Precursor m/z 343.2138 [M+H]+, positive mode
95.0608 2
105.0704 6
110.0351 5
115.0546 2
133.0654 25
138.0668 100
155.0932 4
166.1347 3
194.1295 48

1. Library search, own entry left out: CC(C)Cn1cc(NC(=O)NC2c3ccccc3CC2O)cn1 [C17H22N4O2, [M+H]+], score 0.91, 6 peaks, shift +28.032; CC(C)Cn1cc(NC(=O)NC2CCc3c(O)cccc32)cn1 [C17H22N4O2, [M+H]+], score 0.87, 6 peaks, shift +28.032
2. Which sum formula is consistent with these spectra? C19H26N4O2
3. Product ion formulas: 194.1295 C10H16N3O+, 155.0932 C6H11N4O+, 138.0668 C6H8N3O+, 133.0654 C9H9O+, 105.0704 C8H9+
4. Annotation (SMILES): CCc1c(NC(=O)NC2c3ccccc3CC2O)cnn1CC(C)C
5. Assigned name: 3-[5-ethyl-1-(2-methylpropyl)-1H-pyrazol-4-yl]-1-(2-hydroxy-2,3-dihydro-1H-inden-1-yl)urea
6. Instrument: Bruker timsTOF Pro 2
7. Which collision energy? 40 eV
8. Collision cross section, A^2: 185.0
